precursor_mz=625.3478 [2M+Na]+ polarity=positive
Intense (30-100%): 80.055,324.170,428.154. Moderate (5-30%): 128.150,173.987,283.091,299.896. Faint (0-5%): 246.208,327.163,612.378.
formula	C17H23N3O2
instrument	Bruker timsTOF Pro 2
collision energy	60 eV
ccs	242.7
